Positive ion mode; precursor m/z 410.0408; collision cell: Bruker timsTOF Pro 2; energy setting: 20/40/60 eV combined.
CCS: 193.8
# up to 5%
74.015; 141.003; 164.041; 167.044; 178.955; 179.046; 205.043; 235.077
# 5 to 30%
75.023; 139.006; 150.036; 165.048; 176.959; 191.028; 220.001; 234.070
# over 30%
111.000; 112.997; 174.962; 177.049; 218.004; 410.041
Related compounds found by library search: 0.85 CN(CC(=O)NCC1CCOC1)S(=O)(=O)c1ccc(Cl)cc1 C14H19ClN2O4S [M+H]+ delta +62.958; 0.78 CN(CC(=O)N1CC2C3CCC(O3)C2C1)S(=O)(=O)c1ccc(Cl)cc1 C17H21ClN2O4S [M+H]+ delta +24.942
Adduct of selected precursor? [M+H]+
Possible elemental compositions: C17H16ClN3O3S2 (+3.3 ppm), C13H15NO12S (+5.0 ppm), C13H12N7O5PS (-5.6 ppm), C10H19Cl2FN5O3PS (+6.8 ppm), C13H9F5N5O3P (-6.8 ppm); 242 CHNOPSFCl formulas within 10 ppm
What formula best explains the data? C17H16ClN3O3S2
Which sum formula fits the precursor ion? C17H17ClN3O3S2+
Can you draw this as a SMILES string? Cc1cccc2sc(NC(=O)CN(C)S(=O)(=O)c3ccc(Cl)cc3)nc12
Q: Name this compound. N-(4-methyl-1,3-benzothiazol-2-yl)-2-(N-methyl-4-chlorobenzenesulfonamido)acetamide
